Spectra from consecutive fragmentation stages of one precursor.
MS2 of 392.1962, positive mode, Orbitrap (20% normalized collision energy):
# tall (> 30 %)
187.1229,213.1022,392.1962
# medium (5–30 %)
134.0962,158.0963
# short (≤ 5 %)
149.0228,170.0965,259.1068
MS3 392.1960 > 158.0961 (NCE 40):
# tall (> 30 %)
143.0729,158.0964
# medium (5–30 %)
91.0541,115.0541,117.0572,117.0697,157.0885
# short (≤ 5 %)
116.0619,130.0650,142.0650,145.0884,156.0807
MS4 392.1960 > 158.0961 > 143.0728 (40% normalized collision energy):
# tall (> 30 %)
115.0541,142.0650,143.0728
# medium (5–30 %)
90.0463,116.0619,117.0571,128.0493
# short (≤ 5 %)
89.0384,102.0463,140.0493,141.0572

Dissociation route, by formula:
C23H26N3O3+ -(C12H14N2O3)-> C11H12N+ -(CH3)-> C10H9N+
Adduct	[M+H]+
Formula	C23H25N3O3
Name	ETHYL 2-(4-{[(1-METHYL-1,3,4,6-TETRAHYDRO-5H-AZEPINO[5,4,3-CD]INDOL-5-YL)CARBONYL]AMINO}PHENYL)ACETATE
Smiles	CCOC(=O)Cc1ccc(NC(=O)N2CCc3cn(C)c4cccc(c34)C2)cc1
